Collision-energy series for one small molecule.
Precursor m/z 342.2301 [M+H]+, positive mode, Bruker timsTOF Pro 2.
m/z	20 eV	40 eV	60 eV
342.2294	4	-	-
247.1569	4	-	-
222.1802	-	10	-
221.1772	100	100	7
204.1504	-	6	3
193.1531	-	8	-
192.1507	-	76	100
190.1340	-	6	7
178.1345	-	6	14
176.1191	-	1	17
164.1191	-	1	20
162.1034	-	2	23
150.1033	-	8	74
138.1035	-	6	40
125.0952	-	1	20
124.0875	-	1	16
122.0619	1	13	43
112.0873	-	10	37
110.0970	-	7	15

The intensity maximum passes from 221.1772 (C12H21N4+) at low energy to 192.1507 (C11H18N3+) at high energy.
Q: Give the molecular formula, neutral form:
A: C19H27N5O
Q: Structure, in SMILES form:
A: Cc1cc(C)c(C(=O)N2CC(c3nc(C(C)C)n[nH]3)C(C3CC3)C2)[nH]1
